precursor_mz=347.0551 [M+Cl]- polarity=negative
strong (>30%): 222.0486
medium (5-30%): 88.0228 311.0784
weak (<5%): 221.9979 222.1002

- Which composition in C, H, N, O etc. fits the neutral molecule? C13H14F2N4OS
- Top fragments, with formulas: 311.0784 C13H13F2N4OS-, 222.0486 C10H6F2N3O-, 88.0228 C3H6NS-
- Neutral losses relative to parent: ClH (hydrogen chloride) to 311.0784
- Structural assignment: CC(C(N)=S)C(O)(Cn1cncn1)c1cc(F)ccc1F
- Instrument: Orbitrap ID-X
- CE: 15% (normalized)
